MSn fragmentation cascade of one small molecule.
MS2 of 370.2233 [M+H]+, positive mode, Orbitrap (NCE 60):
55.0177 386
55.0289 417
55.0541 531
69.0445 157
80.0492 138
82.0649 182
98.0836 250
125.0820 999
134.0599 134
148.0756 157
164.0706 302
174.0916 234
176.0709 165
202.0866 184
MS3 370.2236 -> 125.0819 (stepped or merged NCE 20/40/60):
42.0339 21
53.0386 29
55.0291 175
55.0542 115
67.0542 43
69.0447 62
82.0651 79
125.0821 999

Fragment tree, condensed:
C20H28N5O2+ -(C15H19NO2)-> C5H9N4+
formula: C20H27N5O2
name: cilostazol
smiles: O=C1CCc2cc(OCCCCc3nnnn3C3CCCCC3)ccc2N1
